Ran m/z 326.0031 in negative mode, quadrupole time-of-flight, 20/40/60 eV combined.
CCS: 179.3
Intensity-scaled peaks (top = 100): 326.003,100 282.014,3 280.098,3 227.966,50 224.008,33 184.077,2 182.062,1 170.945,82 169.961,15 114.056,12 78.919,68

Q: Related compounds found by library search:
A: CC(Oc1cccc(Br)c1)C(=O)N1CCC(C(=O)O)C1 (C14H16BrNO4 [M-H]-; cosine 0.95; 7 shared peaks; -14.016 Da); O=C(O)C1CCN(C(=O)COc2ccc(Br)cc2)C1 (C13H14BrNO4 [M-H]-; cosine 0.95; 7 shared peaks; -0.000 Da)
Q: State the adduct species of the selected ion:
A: [M-H]-
Q: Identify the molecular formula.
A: C13H14BrNO4
Q: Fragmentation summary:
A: 227.966 C8H7BrNO2-, 170.945 C6H4BrO-, 78.919 Br-
Q: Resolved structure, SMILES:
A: O=C(O)C1CCN(C(=O)COc2cccc(Br)c2)C1
Q: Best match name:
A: 1-[2-(3-bromophenoxy)acetyl]pyrrolidine-3-carboxylic acid
